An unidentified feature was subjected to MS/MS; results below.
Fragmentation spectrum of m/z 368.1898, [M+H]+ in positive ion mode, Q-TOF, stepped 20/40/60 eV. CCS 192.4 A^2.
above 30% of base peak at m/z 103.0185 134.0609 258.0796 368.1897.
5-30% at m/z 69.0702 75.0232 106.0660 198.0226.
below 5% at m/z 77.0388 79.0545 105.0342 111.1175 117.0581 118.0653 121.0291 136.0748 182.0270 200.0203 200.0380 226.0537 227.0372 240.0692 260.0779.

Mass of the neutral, [M+H]+ basis: 368.1898 - 1.0073 = 367.1825 Da
Formula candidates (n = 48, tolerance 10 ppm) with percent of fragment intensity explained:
C19H29NO4S +2.2 ppm, 98%
C22H26ClN3 +2.7 ppm, 80%
C12H24ClF2N9 +3.8 ppm, 80%
C20H22FN5O +4.6 ppm, 98%
C19H26FNO5 +8.2 ppm, 98%
Coverage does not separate C19H29NO4S from C20H22FN5O; the formula is C19H29NO4S (+2.2 ppm, RDBE 6).
Which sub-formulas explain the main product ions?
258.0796 C11H16NO4S+, loss of C8H14
198.0226 C8H8NO3S+, loss of C11H22O
136.0748 C8H10NO+, loss of C11H20O3S
134.0609 C8H8NO+, loss of C11H22O3S
106.0660 C7H8N+, loss of C12H22O4S
105.0342 C7H5O+, loss of C12H25NO3S; benzoyl
103.0185 C7H3O+, loss of C12H27NO3S
75.0232 C6H3+, loss of C13H27NO4S
69.0702 C5H9+, loss of C14H21NO4S
Observed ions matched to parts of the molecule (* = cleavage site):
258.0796 *N(C)C(=O)c1ccc(S(=O)(=O)CCOC)cc1
198.0226 *N(C)C(=O)c1ccc(S(*)(=O)=O)cc1
136.0748 *c1ccc(C(=O)N(*)C)cc1
134.0609 *c1ccc(C(=O)N(*)C)cc1
Answer: C19H29NO4S, COCCS(=O)(=O)c1ccc(C(=O)N(C)C2CCC(C)(C)CC2)cc1
